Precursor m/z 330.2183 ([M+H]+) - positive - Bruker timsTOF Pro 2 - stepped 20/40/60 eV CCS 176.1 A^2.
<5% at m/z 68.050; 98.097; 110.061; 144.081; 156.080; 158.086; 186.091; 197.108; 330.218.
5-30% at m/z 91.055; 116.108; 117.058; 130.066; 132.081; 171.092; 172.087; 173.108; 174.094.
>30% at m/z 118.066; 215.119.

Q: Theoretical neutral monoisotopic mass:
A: 329.2103
Q: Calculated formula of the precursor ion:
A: C19H28N3O2+
Q: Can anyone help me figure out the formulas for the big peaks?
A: 215.119 C13H15N2O+, 132.081 C9H10N+, 118.066 C8H8N+, 116.108 C6H14NO+, 91.055 C7H7+
Q: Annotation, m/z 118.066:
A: C8H8N+
Q: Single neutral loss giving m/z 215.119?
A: C6H13NO
Q: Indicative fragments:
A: 91.055 = benzyl/tropylium
Q: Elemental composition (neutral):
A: C19H27N3O2
Q: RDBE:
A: 8
Q: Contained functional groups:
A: alcohol, tertiary amine, aniline nitrogen, benzene ring, piperidine
Q: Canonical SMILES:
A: Cc1noc(C)c1CNc1ccccc1CN1CCC(CO)CC1
